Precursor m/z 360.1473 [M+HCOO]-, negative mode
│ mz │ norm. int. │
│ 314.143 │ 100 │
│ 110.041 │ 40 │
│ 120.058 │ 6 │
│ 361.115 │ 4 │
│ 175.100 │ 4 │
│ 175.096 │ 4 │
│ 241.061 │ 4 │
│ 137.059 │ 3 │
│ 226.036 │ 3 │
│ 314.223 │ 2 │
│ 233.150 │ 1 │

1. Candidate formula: C16H18FN5O
2. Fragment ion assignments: 314.143 C16H17FN5O-, 110.041 C6H5FN-
3. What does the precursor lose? CH2O2 (formic acid from the adduct) to 314.143
4. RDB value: 10
5. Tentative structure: Nc1nccnc1C(=O)N1CCC(Nc2ccc(F)cc2)CC1
6. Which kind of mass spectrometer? Bruker timsTOF Pro 2
7. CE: stepped 20/40/60 eV
8. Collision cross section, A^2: 182.8
